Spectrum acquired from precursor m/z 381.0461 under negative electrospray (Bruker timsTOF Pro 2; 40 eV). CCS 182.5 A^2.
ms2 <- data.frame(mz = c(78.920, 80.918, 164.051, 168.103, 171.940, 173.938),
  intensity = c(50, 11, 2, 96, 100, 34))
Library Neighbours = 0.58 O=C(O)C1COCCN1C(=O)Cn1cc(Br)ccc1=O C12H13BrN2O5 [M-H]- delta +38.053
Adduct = [M-H]-
Formula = C16H19BrN2O4
Groups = carboxylic acid, amide, pyridine, pyrrolidine, aryl bromide
Smiles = O=C(O)C1CC2CCCCC2N1C(=O)Cn1cc(Br)ccc1=O
Name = 1-[2-(5-bromo-2-oxo-1,2-dihydropyridin-1-yl)acetyl]-octahydro-1H-indole-2-carboxylic acid
